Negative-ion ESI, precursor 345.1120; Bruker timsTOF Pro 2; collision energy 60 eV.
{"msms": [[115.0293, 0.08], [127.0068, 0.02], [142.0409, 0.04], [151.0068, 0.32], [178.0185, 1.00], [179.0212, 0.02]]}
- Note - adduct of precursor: [M-H]-
- Formula: C17H19ClN4O2
- Identify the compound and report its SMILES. CC(NC(=O)C1CCCC1)C(=O)Nc1ccc2cc(Cl)cnc2n1
